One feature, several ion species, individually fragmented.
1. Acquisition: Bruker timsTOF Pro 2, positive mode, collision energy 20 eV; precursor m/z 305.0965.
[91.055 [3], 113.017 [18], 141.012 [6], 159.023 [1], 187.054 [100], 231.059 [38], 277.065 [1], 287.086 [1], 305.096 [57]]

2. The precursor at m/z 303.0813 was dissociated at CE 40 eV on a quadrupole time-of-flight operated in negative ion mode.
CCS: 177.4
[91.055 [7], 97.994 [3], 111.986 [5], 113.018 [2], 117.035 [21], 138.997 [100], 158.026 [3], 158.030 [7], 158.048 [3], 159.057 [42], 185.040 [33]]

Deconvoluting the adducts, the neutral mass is 304.0892 from 305.0965 as [M+H]+, 304.0886 from 303.0813 as [M-H]-.
Formula: C15H16N2O3S
Fragments: from the [M+H]+ precursor, 231.059 C12H11N2OS+; 141.012 C5H5N2OS+; 113.017 C4H5N2S+
Smiles: CCOC(=O)Cc1csc(NC(=O)Cc2ccccc2)n1
